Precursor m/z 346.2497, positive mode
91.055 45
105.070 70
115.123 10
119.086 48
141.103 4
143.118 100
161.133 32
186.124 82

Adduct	[M+H]+
Candidate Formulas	C20H31N3O2 (+2.3 ppm), C17H35N3O2S (-7.5 ppm), C18H30F3N3 (+9.4 ppm); 14 CHNOPSFCl formulas within 10 ppm
Formula	C20H31N3O2
Fragments	186.124 C8H16N3O2+, 161.133 C12H17+, 143.118 C7H15N2O+, 141.103 C7H13N2O+, 115.123 C6H15N2+, 91.055 C7H7+
Smiles	CCC(CC)C(NC(=O)N1CCCN(CC)C(=O)C1)c1ccccc1
Instrument	Bruker timsTOF Pro 2
Collision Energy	20 eV
Ccs	195.1
